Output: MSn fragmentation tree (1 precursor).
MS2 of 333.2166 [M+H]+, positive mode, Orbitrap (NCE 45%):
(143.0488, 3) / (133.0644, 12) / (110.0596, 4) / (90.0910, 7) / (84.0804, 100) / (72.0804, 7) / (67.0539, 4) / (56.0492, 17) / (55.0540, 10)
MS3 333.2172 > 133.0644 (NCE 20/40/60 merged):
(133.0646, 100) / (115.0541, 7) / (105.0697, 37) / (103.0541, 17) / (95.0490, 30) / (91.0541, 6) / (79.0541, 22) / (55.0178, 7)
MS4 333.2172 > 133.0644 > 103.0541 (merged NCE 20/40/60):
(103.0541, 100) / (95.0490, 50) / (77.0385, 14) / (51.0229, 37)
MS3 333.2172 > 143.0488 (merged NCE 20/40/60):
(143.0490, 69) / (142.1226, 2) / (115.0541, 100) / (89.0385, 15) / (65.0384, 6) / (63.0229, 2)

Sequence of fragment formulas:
C19H29N2O3+ -(C10H20N2O2)-> C9H9O+ -(CH2O)-> C8H7+
C19H29N2O3+ -(C9H22N2O2)-> C10H7O+
Question: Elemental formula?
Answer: C19H28N2O3
Question: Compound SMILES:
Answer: CN(CCCO)C1CCN(C(=O)C2(O)Cc3ccccc3C2)CC1
